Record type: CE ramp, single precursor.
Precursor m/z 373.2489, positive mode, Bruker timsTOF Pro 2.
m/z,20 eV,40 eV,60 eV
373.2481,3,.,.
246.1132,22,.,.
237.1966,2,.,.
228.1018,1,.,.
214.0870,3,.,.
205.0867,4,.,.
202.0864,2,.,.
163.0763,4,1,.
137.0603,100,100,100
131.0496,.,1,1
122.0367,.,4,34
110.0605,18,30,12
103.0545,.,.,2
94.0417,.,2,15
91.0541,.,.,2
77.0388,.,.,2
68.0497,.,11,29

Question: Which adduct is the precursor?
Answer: [M+H]+
Question: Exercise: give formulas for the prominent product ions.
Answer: 246.1132 C14H16NO3+, 137.0603 C8H9O2+, 122.0367 C7H6O2+, 110.0605 C6H8NO+, 94.0417 C6H6O+, 68.0497 C4H6N+
Question: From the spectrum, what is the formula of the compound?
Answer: C22H32N2O3
Question: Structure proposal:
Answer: COc1cc(CNC2CCCC(C)C2C)ccc1OCc1c(C)noc1C
Question: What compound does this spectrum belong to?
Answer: N-({4-[(3,5-dimethyl-1,2-oxazol-4-yl)methoxy]-3-methoxyphenyl}methyl)-2,3-dimethylcyclohexan-1-amine
